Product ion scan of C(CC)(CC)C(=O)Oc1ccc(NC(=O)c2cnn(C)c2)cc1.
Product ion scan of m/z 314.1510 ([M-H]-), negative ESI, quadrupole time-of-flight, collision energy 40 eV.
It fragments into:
81.046 23 C4H5N2-
107.037 100 C6H5NO-
134.025 18 C7H4NO2-
171.054 3
199.039 3 C12H7O3-
214.061 44 C11H8N3O2-
215.069 44 C13H11O3-
Ion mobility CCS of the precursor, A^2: 188.3
